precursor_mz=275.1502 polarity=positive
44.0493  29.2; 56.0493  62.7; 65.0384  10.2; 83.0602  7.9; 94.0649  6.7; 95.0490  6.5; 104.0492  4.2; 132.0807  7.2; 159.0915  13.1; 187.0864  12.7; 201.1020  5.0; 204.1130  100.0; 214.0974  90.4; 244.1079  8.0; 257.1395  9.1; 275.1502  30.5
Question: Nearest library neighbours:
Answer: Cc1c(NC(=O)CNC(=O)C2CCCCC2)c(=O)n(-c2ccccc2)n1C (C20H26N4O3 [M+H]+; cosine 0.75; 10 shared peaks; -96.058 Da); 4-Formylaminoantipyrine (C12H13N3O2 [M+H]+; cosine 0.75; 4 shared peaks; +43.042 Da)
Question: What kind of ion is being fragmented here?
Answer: [M+H]+
Question: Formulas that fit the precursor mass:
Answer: C14H18N4O2 (-0.2 ppm), C6H20ClFN8O (-1.2 ppm), C11H22ClF3N2 (+2.1 ppm), C9H19ClN8 (+2.9 ppm), C9H21F3N4S (-3.6 ppm); 9 CHNOPSFCl formulas within 5 ppm
Question: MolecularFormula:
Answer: C14H18N4O2
Question: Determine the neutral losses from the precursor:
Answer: H2O (water) to 257.1395, CH5N (methylamine) to 244.1079
Question: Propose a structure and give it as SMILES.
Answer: CNCC(=O)Nc1c(C)n(C)n(-c2ccccc2)c1=O
Question: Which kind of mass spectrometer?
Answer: Orbitrap ID-X, MSn scans merged into one pseudo-MS2
Question: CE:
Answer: NCE 20/30/40/60 merged
